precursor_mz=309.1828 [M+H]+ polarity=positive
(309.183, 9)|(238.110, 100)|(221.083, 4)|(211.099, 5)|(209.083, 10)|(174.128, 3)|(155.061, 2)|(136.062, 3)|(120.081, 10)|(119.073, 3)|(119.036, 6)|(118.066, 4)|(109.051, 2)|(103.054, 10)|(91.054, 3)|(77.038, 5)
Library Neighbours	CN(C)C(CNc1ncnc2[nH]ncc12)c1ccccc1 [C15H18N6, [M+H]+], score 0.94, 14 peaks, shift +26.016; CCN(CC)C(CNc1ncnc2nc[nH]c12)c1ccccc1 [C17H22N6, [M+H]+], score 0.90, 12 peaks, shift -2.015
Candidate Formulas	C17H20N6 (+1.9 ppm), C11H25ClN6O2 (+9.0 ppm), C16H27F3S (-9.8 ppm); 24 CHNOPSFCl formulas within 10 ppm
Formula	C17H20N6
Fragments	238.110 C13H12N5+, 120.081 C8H10N+, 103.054 C8H7+
Groups	tertiary amine; benzene ring; pyrrolidine; pyrazole; pyrimidine
Smiles	c1ccc(C(CNc2ncnc3[nH]ncc23)N2CCCC2)cc1
Instrument	Bruker timsTOF Pro 2
Collision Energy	20/40/60 eV combined
Ccs	172.6
